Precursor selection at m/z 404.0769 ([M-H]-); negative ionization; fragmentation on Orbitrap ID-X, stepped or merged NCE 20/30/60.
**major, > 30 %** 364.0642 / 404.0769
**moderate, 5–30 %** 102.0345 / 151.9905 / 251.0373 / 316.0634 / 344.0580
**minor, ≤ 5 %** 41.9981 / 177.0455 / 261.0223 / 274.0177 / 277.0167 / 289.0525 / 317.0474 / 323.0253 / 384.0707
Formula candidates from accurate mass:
C20H15ClF3N3O (-3.5 ppm), C12H25Cl2N5O2S2 (+3.7 ppm), C8H21Cl2F3N7O2P (+4.5 ppm), C18H11N7O5 (+5.0 ppm); 103 CHNOPSFCl formulas within 5 ppm
Deduce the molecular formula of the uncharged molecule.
C20H15ClF3N3O
Annotate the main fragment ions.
384.0707 C20H13ClF2N3O-, 364.0642 C20H12ClFN3O-, 344.0580 C20H11ClN3O-, 317.0474 C19H10ClN2O-, 316.0634 C19H11ClN3-, 251.0373 C15H8ClN2-, 151.9905 C7H3ClNO-, 102.0345 C7H4N-
Translate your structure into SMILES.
N#Cc1ccc(C2(C3CC3)c3cc(Cl)ccc3NC(=O)N2CC(F)(F)F)cc1
